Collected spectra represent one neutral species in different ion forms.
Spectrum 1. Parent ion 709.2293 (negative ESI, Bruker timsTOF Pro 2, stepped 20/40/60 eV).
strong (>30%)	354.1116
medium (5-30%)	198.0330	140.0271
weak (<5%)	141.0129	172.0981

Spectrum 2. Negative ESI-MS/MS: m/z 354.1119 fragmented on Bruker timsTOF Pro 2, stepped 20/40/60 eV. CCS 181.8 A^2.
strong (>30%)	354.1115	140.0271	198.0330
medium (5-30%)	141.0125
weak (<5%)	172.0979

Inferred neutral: 355.1183 from 709.2293 as [2M-H]-; 355.1192 from 354.1119 as [M-H]-
{"formula": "C17H22ClNO5", "fragments": "from the [2M-H]- precursor, 354.1116 C17H21ClNO5-, 198.0330 C9H9ClNO2-, 140.0271 C7H7ClN-", "smiles": "Cc1cc(OCC(=O)NCC(C(=O)O)C2CCOCC2)ccc1Cl"}
